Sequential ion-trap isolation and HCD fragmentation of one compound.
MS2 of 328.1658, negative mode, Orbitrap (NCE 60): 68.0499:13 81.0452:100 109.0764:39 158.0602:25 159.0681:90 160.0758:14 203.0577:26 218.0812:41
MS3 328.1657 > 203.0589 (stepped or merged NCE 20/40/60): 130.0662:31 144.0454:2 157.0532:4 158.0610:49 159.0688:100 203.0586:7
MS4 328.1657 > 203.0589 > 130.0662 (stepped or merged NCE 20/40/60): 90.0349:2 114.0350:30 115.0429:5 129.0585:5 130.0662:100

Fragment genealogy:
C18H22N3O3- -(C7H13N2)-> C11H9NO3- -(C2HO3)-> C9H8N-
Q: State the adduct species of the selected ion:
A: [M-H]-
Q: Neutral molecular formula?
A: C18H23N3O3
Q: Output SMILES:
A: CCn1cc(C2C(C(=O)OC)=C(C)NC3=C2C(=O)CCC3)c(C)n1
